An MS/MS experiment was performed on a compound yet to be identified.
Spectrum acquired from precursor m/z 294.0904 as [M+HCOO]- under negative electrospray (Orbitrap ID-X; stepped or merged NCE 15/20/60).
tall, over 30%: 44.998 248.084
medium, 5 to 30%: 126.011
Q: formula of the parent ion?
C15H17ClNO3-
Which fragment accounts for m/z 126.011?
C6H5ClN-
What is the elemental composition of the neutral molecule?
C14H16ClNO
Any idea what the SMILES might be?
O=C(Nc1cccc(Cl)c1)C1C2CCCCC21
